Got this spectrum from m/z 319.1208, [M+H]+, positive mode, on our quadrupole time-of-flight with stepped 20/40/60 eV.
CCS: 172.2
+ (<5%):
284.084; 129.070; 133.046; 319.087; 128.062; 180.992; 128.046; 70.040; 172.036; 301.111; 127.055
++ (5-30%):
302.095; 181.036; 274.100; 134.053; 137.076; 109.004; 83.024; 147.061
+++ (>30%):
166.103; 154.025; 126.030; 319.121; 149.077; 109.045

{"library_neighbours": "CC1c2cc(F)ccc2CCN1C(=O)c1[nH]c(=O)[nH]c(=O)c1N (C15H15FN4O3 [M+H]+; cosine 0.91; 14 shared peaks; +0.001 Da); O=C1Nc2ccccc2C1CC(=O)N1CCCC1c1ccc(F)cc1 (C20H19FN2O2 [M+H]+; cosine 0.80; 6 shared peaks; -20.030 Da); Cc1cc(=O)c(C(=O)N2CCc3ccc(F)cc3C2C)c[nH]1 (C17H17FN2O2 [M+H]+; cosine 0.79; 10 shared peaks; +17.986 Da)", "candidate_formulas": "C7H17ClF2N8O2 (+1.3 ppm), C15H15FN4O3 (+2.2 ppm), C12H20Cl2N6 (+2.7 ppm), C12H19FN4O3S (-8.4 ppm), C10H13F3N8O (-9.2 ppm); 61 CHNOPSFCl formulas within 10 ppm", "formula": "C15H15FN4O3", "smiles": "CC1c2ccc(F)cc2CCN1C(=O)c1[nH]c(=O)[nH]c(=O)c1N"}
